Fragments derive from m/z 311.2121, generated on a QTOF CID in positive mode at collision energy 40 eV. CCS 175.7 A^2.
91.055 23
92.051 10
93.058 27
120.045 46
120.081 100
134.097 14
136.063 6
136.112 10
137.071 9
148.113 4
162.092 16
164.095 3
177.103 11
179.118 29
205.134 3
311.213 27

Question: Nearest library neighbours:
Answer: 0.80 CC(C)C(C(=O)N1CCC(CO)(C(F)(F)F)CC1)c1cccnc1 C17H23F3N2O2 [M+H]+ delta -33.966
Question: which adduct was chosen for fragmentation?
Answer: [M+H]+
Question: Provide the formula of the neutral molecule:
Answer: C20H26N2O
Question: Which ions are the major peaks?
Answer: 179.118 C10H15N2O+; 120.081 C8H10N+; 120.045 C7H6NO+
Question: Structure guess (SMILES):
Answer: CC(CCc1ccccc1)NC(=O)C(c1cccnc1)C(C)C
Question: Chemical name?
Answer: 3-methyl-N-(4-phenylbutan-2-yl)-2-(pyridin-3-yl)butanamide
